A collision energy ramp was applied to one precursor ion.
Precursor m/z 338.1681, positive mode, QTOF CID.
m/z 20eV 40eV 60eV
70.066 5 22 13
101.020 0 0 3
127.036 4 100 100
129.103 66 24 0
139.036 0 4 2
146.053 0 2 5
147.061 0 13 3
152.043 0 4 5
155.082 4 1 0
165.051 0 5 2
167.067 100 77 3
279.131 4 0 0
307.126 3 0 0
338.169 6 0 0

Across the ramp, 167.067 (C10H9F2+) is the base peak at the low end and 127.036 (C7H5F2+) at the high end.
adduct: [M+H]+
formula: C17H21F2N3O2
smiles: CNC(=O)C1CCCN1C(=O)NC(c1cc(F)ccc1F)C1CC1
